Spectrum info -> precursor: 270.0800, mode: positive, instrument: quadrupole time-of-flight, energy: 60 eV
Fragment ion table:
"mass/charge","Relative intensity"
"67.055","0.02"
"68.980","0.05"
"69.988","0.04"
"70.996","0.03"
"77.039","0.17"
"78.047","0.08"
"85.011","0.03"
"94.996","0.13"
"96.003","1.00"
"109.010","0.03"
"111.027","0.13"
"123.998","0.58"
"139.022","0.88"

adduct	[M+H]+
formula	C12H15NO4S
smiles	CCc1ccc(C(=O)N2CCOC(C(=O)O)C2)s1
name	4-(5-ethylthiophene-2-carbonyl)morpholine-2-carboxylic acid
